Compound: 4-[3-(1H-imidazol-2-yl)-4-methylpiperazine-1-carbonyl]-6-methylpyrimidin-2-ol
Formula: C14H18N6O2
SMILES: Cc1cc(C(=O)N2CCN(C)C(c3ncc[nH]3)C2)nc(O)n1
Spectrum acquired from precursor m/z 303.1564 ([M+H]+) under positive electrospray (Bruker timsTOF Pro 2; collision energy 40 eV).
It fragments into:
add_peak(69.046, 2) C3H5N2+
add_peak(70.067, 7) C4H8N+
add_peak(83.061, 8) C4H7N2+
add_peak(97.077, 11) C5H9N2+
add_peak(98.085, 100) C5H10N2+
add_peak(109.041, 7) C5H5N2O+
add_peak(111.056, 3) C5H7N2O+
add_peak(125.072, 10) C6H9N2O+
add_peak(150.067, 7) C7H8N3O+
add_peak(164.083, 9) C8H10N3O+
add_peak(166.098, 3) C8H12N3O+
add_peak(178.062, 9) C8H8N3O2+
add_peak(180.078, 3) C8H10N3O2+
add_peak(192.080, 20)
add_peak(192.114, 5)
add_peak(193.111, 3)
add_peak(194.094, 5) C9H12N3O2+
add_peak(207.125, 8) C10H15N4O+
add_peak(218.093, 2) C11H12N3O2+
add_peak(235.120, 30) C11H15N4O2+
